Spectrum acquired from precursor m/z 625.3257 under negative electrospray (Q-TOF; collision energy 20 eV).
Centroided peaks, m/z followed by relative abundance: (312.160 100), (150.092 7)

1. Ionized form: [2M-H]-
2. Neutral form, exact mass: 313.1678
3. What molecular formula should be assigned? C19H23NO3
4. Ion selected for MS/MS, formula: C38H45N2O6-
5. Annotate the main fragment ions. 312.160 C19H22NO3-, 150.092 C9H12NO-
6. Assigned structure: CC(CNC(=O)C1CC2C=CC1CC2)(C(=O)O)c1ccccc1
